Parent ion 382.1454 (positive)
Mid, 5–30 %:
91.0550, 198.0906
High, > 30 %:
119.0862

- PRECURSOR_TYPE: [M+Na]+
- Candidate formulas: C13H31ClN3O2PS (-0.4 ppm), C20H25NO3S (+1.9 ppm), C14H25ClF3N3O2 (-7.1 ppm), C13H26FNO9 (-8.3 ppm); 62 CHNOPSFCl formulas within 10 ppm
- Chemical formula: C20H25NO3S
- Annotated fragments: 119.0862 C9H11+, 91.0550 C7H7+
- Precursor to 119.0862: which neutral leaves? C11H14NNaO3S
- Any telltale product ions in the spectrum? 91.0550 = benzyl/tropylium
- Resolved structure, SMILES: Cc1ccc(C)c(CS(=O)(=O)CC(=O)Nc2cccc(C(C)C)c2)c1
- Which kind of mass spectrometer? Bruker timsTOF Pro 2
- Energy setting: 40 eV
- Collision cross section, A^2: 193.3
